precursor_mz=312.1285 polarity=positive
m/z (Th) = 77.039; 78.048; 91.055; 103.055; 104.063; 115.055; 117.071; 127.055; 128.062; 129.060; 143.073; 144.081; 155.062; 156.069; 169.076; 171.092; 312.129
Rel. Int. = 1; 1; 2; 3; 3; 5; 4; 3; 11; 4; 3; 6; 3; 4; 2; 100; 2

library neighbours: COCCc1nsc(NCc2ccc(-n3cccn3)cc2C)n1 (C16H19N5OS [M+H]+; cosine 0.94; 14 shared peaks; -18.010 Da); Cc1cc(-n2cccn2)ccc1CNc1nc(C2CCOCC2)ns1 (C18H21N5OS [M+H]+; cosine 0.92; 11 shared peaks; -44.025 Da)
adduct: [M+H-CH3OH]+
candidate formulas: C17H21N5OS (+2.2 ppm), C13H26FNO6S (+2.8 ppm), C9H17F4N9O (-5.2 ppm), C12H21F4N5S (+6.0 ppm), C14H25N5OS2 (-7.6 ppm); 49 CHNOPSFCl formulas within 10 ppm
formula: C17H21N5OS
precursor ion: C16H18N5S+
fragments: 171.092 C11H11N2+, 156.069 C10H8N2+, 104.063 C8H8+, 103.055 C8H7+
groups: methoxy; benzene ring; pyrazole
smiles: COC(C)(C)c1nsc(NCc2ccc(-n3cccn3)cc2C)n1
instrument: Bruker timsTOF Pro 2
collision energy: 20/40/60 eV combined
ccs: 179.8
